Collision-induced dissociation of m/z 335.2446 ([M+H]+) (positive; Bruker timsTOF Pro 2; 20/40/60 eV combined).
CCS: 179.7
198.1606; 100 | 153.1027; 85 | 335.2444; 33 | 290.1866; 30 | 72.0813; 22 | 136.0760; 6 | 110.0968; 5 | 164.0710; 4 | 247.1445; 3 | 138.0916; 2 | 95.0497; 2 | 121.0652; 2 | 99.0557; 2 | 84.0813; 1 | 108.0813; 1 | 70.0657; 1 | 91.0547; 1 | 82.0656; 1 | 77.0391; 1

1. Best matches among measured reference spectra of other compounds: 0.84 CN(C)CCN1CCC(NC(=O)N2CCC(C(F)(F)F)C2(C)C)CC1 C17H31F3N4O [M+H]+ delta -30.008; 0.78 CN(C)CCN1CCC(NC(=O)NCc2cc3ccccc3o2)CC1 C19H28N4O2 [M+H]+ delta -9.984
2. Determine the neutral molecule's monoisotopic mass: 334.2369
3. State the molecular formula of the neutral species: C18H30N4O2
4. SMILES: CN(C)CCN1CCC(NC(=O)N2CCCc3occc3C2)CC1
5. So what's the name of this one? N-{1-[2-(dimethylamino)ethyl]piperidin-4-yl}-4H,5H,6H,7H,8H-furo[3,2-c]azepine-5-carboxamide
